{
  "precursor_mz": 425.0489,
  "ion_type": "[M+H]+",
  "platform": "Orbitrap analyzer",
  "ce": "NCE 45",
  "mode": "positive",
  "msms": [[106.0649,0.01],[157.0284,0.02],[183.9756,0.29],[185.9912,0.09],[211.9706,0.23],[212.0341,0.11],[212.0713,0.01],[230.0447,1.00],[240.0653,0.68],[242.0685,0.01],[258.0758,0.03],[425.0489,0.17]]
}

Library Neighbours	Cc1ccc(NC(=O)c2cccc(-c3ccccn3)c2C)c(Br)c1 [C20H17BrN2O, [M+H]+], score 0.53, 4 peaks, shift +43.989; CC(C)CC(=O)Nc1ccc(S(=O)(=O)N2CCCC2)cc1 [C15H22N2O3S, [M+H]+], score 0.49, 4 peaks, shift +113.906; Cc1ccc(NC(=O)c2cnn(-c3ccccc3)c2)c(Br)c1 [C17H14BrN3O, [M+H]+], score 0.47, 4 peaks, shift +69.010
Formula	C21H17BrN2O3
Name	N-(4-BROMOPHENYL)-1-ETHYL-N-METHYL-4-OXO-1H,4H-CHROMENO[4,3-B]PYRROLE-2-CARBOXAMIDE
Smiles	CCn1c(C(=O)N(C)c2ccc(Br)cc2)cc2c(=O)oc3ccccc3c21
